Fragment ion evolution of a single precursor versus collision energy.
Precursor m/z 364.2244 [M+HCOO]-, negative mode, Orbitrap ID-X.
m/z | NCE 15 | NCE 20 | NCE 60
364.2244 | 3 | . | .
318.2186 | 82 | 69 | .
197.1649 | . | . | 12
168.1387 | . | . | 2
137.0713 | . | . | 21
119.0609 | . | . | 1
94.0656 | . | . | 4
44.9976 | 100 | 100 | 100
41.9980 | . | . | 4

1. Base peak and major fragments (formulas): 318.2186 C18H28N3O2-
2. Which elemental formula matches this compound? C18H29N3O2
3. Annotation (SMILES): CCCCNC(=O)CC1CCN(C(=O)c2[nH]c(C)cc2C)CC1
